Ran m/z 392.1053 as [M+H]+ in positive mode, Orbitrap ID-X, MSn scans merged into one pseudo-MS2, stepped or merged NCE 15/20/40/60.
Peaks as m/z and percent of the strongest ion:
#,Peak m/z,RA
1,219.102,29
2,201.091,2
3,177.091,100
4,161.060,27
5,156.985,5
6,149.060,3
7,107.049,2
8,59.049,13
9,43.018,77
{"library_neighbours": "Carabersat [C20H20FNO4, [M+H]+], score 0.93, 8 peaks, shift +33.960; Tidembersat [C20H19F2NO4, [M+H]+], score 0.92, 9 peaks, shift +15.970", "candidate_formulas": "C20H19ClFNO4 (-1.6 ppm), C11H12F3N9O4 (+4.1 ppm), C14H23ClN5O2PS (-4.7 ppm); 80 CHNOPSFCl formulas within 5 ppm", "formula": "C20H19ClFNO4", "smiles": "C1(O)C(NC(=O)c2ccc(F)c(Cl)c2)c2cc(C(C)=O)ccc2OC1(C)C", "name": "Tonabersat"}
